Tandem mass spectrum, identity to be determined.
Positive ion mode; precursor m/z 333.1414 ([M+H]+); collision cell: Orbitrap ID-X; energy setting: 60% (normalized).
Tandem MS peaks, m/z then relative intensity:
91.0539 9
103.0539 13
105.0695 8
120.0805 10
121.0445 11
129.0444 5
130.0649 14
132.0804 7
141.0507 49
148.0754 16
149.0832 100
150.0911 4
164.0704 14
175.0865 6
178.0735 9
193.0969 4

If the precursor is [M+H]+, then M = 333.1414 - 1.0073 = 332.1341 Da.
Of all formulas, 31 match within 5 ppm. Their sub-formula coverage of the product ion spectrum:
C13H16N8O3 -1.2 ppm, 79%
C18H18F2N2O2 +1.5 ppm, 100%
C15H19F3N2O3 -2.0 ppm, 98%
C12H20N4O7 +2.8 ppm, 87%
C10H17FN8O4 -4.7 ppm, 81%
Equally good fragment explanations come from C18H18F2N2O2 and C15H19F3N2O3. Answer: C18H18F2N2O2, with +1.5 ppm error and RDBE 10.
Working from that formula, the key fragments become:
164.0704 C9H10NO2+, loss of C9H9F2N
149.0832 C9H11NO+, loss of C9H8F2NO
148.0754 C9H10NO+, loss of C9H9F2NO
141.0507 C8H7F2+, loss of C10H12N2O2
130.0649 C9H8N+, loss of C9H11F2NO2
121.0445 C8H6F+, loss of C10H13FN2O2
120.0805 C8H10N+, loss of C10H9F2NO2
103.0539 C8H7+, loss of C10H12F2N2O2
91.0539 C7H7+, loss of C11H12F2N2O2; benzyl/tropylium
Rough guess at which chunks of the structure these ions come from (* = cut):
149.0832 *c1cc(=O)[nH]c2c1CCCC2
148.0754 *c1cc(=O)[nH]c2c1CCCC2
141.0507 *CCc1cccc(F)c1F
Structure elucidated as O=C(NCCc1cccc(F)c1F)c1cc(=O)[nH]c2c1CCCC2; its formula is C18H18F2N2O2.
